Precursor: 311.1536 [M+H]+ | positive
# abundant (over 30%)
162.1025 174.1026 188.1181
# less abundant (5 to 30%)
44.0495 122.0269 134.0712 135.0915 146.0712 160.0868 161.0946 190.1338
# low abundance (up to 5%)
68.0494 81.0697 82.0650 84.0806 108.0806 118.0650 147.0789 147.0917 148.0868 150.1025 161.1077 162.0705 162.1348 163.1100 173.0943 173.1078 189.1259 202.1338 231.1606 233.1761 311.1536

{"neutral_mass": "310.1463", "candidate_formulas": "C14H22N4O2S (-0.1 ppm), C14H19F5N2 (-1.7 ppm), C12H24FN2O4P (+1.8 ppm), C13H26O6S (+4.2 ppm); 14 CHNOPSFCl formulas within 5 ppm", "formula": "C14H22N4O2S", "fragments": "188.1181 C11H14N3+, 174.1026 C10H12N3+, 162.1025 C9H12N3+, 135.0915 C8H11N2+, 134.0712 C7H8N3+", "smiles": "CN(CC1CN(c2ncnc3c2CCCC3)C1)S(C)(=O)=O", "instrument": "Orbitrap ID-X", "collision_energy": "NCE 60"}
